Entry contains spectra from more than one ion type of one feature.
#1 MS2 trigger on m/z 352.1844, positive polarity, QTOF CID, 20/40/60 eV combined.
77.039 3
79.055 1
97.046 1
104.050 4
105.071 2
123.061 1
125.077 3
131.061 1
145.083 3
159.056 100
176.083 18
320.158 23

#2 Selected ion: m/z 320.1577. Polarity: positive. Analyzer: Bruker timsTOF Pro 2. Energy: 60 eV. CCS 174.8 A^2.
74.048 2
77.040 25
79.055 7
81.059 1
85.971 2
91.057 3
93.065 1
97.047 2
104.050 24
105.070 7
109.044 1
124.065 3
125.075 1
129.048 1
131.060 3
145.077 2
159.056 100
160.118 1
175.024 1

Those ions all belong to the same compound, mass 351.1771 from 352.1844 as [M+H]+, 351.1766 from 320.1577 as [M+H-CH3OH]+.
- What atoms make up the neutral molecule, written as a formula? C18H23F2N3O2
- Assigned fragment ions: from the [M+H-CH3OH]+ precursor, 159.056 C9H7N2O+; 131.060 C8H7N2+; 105.070 C8H9+; 79.055 C6H7+
- Any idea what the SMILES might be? COC1(CNC(=O)c2nn(C)c3ccccc23)CCC(C(F)F)CC1
